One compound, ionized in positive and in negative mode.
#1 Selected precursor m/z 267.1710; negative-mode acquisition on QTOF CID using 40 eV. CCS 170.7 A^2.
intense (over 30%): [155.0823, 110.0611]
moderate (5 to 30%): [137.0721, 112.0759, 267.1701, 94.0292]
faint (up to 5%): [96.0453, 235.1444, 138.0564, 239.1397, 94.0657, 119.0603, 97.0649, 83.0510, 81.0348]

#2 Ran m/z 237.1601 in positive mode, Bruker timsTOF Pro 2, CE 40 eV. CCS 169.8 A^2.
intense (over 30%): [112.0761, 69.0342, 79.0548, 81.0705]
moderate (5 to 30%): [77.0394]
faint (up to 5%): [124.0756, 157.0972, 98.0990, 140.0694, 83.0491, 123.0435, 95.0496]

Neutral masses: 268.1783 from 267.1710 as [M-H]-, 268.1790 from 237.1601 as [M+H-CH3OH]+.
{"formula": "C14H24N2O3", "fragments": "from the [M+H-CH3OH]+ precursor, 112.0761 C6H10NO+; 81.0705 C6H9+; 79.0548 C6H7+; 77.0394 C6H5+; 69.0342 C4H5O+", "smiles": "COC1(CCNC(=O)C2CC(C)CC(=O)N2)CCC1"}
